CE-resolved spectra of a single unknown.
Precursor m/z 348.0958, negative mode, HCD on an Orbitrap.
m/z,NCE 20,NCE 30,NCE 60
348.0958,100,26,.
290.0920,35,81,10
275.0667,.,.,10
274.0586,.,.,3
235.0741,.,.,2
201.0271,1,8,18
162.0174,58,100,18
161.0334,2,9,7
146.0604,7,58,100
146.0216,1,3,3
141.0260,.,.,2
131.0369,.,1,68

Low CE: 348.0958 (C17H13F3N3O2-) most intense. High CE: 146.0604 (C9H8NO-) most intense.
- What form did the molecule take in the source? [M-H]-
- MS2 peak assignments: 290.0920 C15H11F3N3-, 146.0604 C9H8NO-, 131.0369 C8H5NO-
- What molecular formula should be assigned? C17H14F3N3O2
- What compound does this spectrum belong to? EiM08-38345
- Please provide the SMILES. c1cn(C)c2cccc(OCC(=O)Nc3ccc(C(F)(F)F)nc3)c12
